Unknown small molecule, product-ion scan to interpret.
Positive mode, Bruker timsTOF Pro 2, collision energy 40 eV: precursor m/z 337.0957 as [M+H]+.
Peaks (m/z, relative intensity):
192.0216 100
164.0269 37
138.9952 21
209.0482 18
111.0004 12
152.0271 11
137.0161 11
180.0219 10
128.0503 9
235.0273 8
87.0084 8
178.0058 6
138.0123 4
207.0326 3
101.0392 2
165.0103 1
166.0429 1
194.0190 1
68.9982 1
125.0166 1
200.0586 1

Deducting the [M+H]+ adduct from the precursor gives 337.0957 - 1.0073 = 336.0884 Da.
Accurate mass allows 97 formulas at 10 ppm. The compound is C16H17ClN2O4 (+2.2 ppm, 9 rings plus double bonds).
Product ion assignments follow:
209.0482 C10H10ClN2O+, loss of C6H8O3
192.0216 C10H7ClNO+, loss of C6H11NO3
180.0219 C9H7ClNO+, loss of C7H11NO3
164.0269 C9H7ClN+, loss of C7H11NO4
152.0271 C8H7ClN+, loss of C8H11NO4
128.0503 C9H6N+, loss of C7H12ClNO4
111.0004 C6H4Cl+, loss of C10H14N2O4
Which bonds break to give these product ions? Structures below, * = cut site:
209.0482 *NCc1cc(-c2ccc(Cl)cc2)no1
192.0216 *Cc1cc(-c2ccc(Cl)cc2)no1
180.0219 *c1cc(-c2ccc(Cl)cc2)no1
111.0004 *c1ccc(Cl)cc1
These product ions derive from CC(C)C(C(=O)O)C(=O)NCc1cc(-c2ccc(Cl)cc2)no1, molecular formula C16H17ClN2O4.
